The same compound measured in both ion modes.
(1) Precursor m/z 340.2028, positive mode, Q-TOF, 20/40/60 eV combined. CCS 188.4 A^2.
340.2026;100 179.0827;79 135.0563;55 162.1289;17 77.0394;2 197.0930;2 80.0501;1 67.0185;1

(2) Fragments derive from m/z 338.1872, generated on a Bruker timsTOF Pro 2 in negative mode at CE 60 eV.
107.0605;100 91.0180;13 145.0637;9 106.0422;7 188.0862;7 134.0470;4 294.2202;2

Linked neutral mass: 339.1955 from 340.2028 as [M+H]+; 339.1945 from 338.1872 as [M-H]-
Question: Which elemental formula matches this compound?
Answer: C20H25N3O2
Question: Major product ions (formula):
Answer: from the [M-H]- precursor, 134.0470 C7H6N2O-, 107.0605 C6H7N2-, 106.0422 C5H4N3-, 91.0180 C6H3O-
Question: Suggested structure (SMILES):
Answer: CC1Cc2c(C(=O)N3CCC(c4ccccc4)CC3)n[nH]c2C(C)O1
